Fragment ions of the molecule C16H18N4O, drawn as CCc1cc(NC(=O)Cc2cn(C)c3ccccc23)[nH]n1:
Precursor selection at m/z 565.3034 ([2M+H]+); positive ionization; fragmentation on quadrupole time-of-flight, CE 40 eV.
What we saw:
283.156 100 C16H19N4O+
144.082 36 C10H10N+
112.088 17 C5H10N3+
172.077 8 C11H10NO+
